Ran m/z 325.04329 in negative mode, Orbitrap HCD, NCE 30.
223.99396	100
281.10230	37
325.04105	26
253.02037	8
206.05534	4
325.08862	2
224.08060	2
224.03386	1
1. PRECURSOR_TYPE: [M-H]-
2. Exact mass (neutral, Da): 326.0507
3. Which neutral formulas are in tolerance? C12H14N4O3S2 (-0.5 ppm), C11H13ClF6O2 (-0.8 ppm), C21H11O2P (+2.8 ppm), C9H15FN4O4S2 (-4.0 ppm); 53 CHNOPSFCl formulas within 5 ppm
4. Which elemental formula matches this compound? C12H14N4O3S2
5. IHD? 8
